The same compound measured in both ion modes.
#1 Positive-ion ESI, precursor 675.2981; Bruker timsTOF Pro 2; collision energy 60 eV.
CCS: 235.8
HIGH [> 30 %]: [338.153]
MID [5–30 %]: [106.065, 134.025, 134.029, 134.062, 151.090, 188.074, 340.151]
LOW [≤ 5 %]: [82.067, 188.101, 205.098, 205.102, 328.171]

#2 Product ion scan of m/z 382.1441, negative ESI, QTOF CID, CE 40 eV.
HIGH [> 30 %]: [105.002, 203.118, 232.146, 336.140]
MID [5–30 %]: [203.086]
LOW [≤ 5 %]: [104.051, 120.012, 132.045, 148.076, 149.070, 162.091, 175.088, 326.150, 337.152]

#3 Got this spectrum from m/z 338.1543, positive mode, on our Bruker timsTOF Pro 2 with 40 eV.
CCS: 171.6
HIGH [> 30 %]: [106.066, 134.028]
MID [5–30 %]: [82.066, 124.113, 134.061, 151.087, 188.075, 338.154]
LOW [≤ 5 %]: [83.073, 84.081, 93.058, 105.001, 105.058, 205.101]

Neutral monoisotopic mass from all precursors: 337.1454 from 675.2981 as [2M+H]+, 337.1459 from 382.1441 as [M+HCOO]-, 337.1470 from 338.1543 as [M+H]+.
Formula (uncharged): C16H23N3O3S. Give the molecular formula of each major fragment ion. from the [M+HCOO]- precursor, 336.140 C16H22N3O3S-; 232.146 C13H18N3O-; 203.118 C12H15N2O-; 203.086 C8H15N2O2S-; 105.002 C3H5O2S-. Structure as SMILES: C(=O)(CCc1ccncc1)NC1CCN(S(=O)(=O)C2CC2)CC1.
